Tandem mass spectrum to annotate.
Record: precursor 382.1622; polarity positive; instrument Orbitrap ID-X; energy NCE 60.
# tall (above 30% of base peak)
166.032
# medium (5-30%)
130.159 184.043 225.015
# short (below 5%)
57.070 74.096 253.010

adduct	[M+H]+
neutral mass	381.1545
precursor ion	C18H28N3O2S2+
fragments	253.010 C10H9N2O2S2+; 225.015 C9H9N2OS2+; 130.159 C8H20N+; 74.096 C4H12N+; 57.070 C4H9+
diagnostic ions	57.070 = butyl cation
formula	C18H27N3O2S2
rdbe	7
groups	amide; thioether; thiophene; pyrimidine
smiles	CCCCN(CCCC)C(=O)CSc1nc2sc(C)c(C)c2c(=O)[nH]1
